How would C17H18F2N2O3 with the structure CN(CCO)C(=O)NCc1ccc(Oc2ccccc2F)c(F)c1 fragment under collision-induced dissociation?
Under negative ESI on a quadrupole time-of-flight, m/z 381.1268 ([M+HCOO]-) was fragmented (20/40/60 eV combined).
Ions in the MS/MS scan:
{"peak_list": [[205.0463, 6], [232.0576, 3], [260.0526, 21], [305.1111, 2], [317.1105, 3], [335.1206, 100]]}
CCS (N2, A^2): 189.0
